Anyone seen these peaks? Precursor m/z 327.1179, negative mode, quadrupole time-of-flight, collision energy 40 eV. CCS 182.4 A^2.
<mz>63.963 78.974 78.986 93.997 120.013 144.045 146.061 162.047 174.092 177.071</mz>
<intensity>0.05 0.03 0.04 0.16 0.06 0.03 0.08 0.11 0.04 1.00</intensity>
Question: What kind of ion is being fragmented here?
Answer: [M-H-H2O]-
Question: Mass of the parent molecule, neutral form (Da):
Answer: 346.1351
Question: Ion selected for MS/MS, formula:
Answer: C18H19N2O2S-
Question: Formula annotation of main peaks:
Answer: 177.071 C6H13N2O2S-; 162.047 C5H10N2O2S-; 93.997 CH4NO2S-
Question: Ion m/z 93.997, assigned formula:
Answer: CH4NO2S-
Question: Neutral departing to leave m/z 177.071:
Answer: C12H6
Question: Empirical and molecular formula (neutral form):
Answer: C18H22N2O3S
Question: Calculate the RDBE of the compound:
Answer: 9
Question: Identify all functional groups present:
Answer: amide, sulfonamide, benzene ring
Question: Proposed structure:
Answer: CN(Cc1ccc(-c2ccccc2)cc1)C(=O)CS(=O)(=O)N(C)C
